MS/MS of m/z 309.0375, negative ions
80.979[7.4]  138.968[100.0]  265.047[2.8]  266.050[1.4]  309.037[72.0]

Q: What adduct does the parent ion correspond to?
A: [M-H]-
Q: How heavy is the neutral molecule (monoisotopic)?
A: 310.0446
Q: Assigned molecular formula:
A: C13H14N2O3S2
Q: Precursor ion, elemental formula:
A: C13H13N2O3S2-
Q: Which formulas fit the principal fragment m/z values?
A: 138.968 C6H3S2-
Q: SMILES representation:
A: N1(C(=O)c2cc3sccc3s2)CCN(CC(=O)O)CC1
Q: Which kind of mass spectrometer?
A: Bruker timsTOF Pro 2
Q: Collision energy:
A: 20/40/60 eV combined
Q: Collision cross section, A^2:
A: 190.5
